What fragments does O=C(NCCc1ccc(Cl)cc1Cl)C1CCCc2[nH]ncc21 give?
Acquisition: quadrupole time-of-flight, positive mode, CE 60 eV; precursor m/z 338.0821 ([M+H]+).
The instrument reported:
75.024	7	C6H3+
77.039	16	C6H5+
80.051	9	C5H6N+
81.046	11	C4H5N2+
81.058	7	C5H7N+
93.045	7	C5H5N2+
94.053	6	C5H6N2+
94.066	42	C6H8N+
101.039	38	C8H5+
102.047	63	C8H6+
104.050	10	C7H6N+
106.053	9	C6H6N2+
119.062	6
121.077	100	C7H9N2+
137.016	45	C8H6Cl+
172.993	16	C8H7Cl2+
CCS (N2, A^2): 170.9
